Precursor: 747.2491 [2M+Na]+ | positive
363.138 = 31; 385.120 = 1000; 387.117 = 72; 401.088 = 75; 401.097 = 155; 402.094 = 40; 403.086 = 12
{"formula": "C18H22N2O4S", "instrument": "Bruker timsTOF Pro 2", "collision_energy": "20 eV", "ccs": "264.3"}
